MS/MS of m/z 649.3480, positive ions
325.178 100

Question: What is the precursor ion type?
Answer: [2M+H]+
Question: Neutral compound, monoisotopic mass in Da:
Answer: 324.1699
Question: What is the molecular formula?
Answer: C17H20N6O
Question: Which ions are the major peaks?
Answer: 325.178 C17H21N6O+
Question: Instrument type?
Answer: Bruker timsTOF Pro 2
Question: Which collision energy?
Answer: 20 eV
Question: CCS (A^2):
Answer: 245.2
